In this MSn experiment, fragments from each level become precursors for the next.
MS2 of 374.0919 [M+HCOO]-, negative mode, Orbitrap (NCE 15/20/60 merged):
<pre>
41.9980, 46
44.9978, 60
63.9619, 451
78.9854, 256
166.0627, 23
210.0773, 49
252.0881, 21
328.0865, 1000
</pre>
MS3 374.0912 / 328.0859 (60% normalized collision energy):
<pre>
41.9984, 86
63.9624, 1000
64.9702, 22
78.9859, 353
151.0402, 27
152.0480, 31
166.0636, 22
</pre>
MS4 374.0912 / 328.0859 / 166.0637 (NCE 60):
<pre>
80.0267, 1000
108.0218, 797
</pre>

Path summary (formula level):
C15H20NO8S-, minus CH2O2 gives C14H18NO6S-, minus C5H8NO3S gives C9H10O3-
Which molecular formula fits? C14H19NO6S. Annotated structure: COc1cc(C(=O)NC2CCS(=O)(=O)C2)cc(OC)c1OC.
